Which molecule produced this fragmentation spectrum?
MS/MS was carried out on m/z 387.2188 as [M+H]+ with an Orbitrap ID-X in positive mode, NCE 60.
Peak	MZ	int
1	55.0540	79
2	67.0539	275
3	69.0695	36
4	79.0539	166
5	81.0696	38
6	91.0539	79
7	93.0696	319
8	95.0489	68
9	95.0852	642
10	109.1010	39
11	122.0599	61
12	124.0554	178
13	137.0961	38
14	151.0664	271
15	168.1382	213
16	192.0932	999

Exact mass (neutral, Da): 386.2118
Which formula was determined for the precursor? C21H28FN4O2+
Fragment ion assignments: 192.0932 C10H11FN3+; 95.0852 C7H11+; 93.0696 C7H9+
Calculated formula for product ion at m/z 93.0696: C7H9+
Fragment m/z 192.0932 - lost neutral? C11H17NO2
Formula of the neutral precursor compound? C21H27FN4O2
How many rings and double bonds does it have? 10
Which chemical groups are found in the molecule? amide, secondary amine, benzene ring, pyrazole, aryl fluoride
Predicted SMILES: Fc1ccc(-n2nc(C)cc2NC(=O)CNC2CCCC23CCOCC3)cc1
